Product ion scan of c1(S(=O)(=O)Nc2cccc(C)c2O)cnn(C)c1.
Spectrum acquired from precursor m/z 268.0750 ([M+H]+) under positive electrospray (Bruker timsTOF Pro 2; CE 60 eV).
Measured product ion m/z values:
77.0391 37 C6H5+
77.0426 9
78.0478 31 C6H6+
80.0504 13 C5H6N+
81.0455 99 C4H5N2+
82.0534 100 C4H6N2+
83.0617 20 C4H7N2+
93.0576 16 C6H7N+
94.0660 72 C6H8N+
116.0505 9
122.0610 36 C7H8NO+
123.0706 11
Collision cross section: 160.7
